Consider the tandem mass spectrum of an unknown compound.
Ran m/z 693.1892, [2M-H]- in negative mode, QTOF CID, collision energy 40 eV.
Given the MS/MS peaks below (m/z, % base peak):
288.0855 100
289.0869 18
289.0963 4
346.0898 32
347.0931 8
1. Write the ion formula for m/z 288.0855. C13H13F3NO3-
2. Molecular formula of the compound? C15H16F3NO5
3. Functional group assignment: carboxylic acid, amide, benzene ring, morpholine, trifluoromethyl
4. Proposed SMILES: O=C(O)COc1ccc(C(=O)N2CCOCC2CC(F)(F)F)cc1
